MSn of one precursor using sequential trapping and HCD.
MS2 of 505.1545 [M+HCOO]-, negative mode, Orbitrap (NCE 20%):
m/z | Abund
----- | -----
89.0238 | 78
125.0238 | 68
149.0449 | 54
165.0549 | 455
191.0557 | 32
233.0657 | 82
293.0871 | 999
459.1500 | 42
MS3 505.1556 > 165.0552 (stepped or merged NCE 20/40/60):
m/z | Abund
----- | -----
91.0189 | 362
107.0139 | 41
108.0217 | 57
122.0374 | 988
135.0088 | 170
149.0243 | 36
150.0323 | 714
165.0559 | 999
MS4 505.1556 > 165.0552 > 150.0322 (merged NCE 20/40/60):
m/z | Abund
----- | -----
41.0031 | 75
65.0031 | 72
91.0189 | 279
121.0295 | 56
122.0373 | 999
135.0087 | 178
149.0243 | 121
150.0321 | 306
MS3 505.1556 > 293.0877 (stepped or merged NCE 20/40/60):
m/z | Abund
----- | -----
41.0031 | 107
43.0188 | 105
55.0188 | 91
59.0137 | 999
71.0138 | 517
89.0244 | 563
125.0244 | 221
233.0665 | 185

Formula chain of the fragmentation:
C21H29O14- -(C12H20O11)-> C9H9O3- -(CH3)-> C8H6O3-
C21H29O14- -(C10H12O5)-> C11H17O9-
FORMULA: C20H28O12
CLASS: Organic oxygen compounds > Organooxygen compounds
NP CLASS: Polyketides / Phloroglucinols / Acyl phloroglucinols
NAME: Apiopaeonoside
SMILES: COc1ccc(C(C)=O)c(OC2OC(COC3OCC(O)(CO)C3O)C(O)C(O)C2O)c1
